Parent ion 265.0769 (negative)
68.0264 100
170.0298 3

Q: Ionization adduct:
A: [M-H]-
Q: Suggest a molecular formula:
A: C11H14N4O2S
Q: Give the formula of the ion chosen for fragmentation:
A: C11H13N4O2S-
Q: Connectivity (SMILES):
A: Cc1ccc(S(=O)(=O)NCCn2cncn2)cc1
Q: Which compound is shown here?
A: 4-methyl-N-[2-(1H-1,2,4-triazol-1-yl)ethyl]benzene-1-sulfonamide
Q: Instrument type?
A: Bruker timsTOF Pro 2
Q: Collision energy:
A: 40 eV
Q: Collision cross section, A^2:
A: 159.9
